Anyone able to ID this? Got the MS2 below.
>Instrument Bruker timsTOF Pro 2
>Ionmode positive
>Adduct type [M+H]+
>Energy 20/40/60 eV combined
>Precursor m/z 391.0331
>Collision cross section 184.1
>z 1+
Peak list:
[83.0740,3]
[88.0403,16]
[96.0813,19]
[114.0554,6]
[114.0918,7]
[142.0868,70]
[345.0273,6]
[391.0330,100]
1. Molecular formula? C14H19BrN2O4S
2. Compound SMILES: Cc1cc(Br)cc(S(=O)(=O)NC2CCN(CC(=O)O)CC2)c1
